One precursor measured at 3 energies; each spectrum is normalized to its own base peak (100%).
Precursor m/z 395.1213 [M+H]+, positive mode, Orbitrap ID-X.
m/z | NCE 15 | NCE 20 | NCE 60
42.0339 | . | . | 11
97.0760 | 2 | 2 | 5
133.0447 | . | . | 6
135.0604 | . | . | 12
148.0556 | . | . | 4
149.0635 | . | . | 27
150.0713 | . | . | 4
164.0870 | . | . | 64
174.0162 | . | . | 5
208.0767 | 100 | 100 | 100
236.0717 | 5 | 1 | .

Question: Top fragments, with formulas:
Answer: 208.0767 C11H11FNO2+, 164.0870 C10H11FN+, 149.0635 C9H8FN+, 135.0604 C9H8F+, 42.0339 C2H4N+
Question: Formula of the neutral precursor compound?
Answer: C19H17F3N2O4
Question: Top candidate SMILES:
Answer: COC(=O)N1CCc2ccc(F)cc2C1C(=O)Nc1cccc(OC(F)F)c1
